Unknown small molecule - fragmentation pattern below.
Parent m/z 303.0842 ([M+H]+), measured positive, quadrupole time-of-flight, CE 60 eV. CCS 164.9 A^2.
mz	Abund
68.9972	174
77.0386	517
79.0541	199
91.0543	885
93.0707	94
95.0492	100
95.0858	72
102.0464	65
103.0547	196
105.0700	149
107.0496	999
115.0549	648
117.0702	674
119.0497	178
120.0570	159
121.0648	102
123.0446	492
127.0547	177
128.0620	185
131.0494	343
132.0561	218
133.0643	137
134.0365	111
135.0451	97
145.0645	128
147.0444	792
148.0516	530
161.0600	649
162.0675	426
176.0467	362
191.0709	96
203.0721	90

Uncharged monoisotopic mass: 302.0766. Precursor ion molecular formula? C14H14F3O4+. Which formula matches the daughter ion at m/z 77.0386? C6H5+. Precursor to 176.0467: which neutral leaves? C4H6F3O. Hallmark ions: 77.0386 = phenyl. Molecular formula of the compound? C14H13F3O4. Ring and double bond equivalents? 7. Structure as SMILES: CCc1cc(=O)oc2cc(OCC(O)C(F)(F)F)ccc12.
